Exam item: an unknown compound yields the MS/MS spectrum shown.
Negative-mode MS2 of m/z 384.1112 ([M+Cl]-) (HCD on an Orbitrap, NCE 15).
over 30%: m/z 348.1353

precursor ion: C20H19ClN3O3-
neutral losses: ClH (hydrogen chloride) to 348.1353
formula: C20H19N3O3
rdbe: 13
groups: amide, phenol, methoxy, benzene ring, pyrimidine
smiles: COc1ccccc1CCC(=O)Nc1cnc(-c2cccc(O)c2)nc1
